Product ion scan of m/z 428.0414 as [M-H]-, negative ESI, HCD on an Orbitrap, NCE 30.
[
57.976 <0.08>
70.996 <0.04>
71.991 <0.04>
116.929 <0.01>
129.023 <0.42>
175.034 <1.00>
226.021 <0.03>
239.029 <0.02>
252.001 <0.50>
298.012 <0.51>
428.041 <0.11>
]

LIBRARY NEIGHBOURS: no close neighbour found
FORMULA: C19H16ClN5OS2
SMILES: Cc1nn(-c2nc(CC(=O)Nc3nc(-c4ccccc4)cs3)cs2)c(C)c1Cl
